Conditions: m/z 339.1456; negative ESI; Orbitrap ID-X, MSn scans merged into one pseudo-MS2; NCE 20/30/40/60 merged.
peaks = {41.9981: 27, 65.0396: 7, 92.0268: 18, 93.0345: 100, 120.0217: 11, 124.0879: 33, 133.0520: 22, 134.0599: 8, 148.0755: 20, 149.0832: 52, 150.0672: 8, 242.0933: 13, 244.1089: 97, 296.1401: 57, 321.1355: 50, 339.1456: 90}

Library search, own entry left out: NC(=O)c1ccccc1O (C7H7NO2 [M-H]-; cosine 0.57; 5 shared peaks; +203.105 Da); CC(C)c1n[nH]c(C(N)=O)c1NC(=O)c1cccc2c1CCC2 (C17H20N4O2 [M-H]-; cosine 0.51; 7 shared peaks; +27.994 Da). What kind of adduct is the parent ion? [M-H]-. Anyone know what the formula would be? C18H20N4O3. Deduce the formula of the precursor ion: C18H19N4O3-. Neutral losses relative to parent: H2O (water) to 321.1355; CHNO (isocyanic acid) to 296.1401. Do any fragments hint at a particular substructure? 41.9981 = cyanate. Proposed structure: C#CCCOc1ccc(C(=O)Nc2c(C(N)=O)n[nH]c2C(C)C)cc1.
